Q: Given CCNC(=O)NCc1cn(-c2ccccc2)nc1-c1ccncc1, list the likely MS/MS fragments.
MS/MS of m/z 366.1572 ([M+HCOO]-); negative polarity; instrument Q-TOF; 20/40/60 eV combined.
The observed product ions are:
220.0894:100[C14H10N3-] 249.1159:75[C15H13N4-] 320.1507:74[C18H18N5O-] 247.1010:30[C15H11N4-] 187.1226:3 259.0369:3 140.0120:2 365.1511:2 118.0170:2
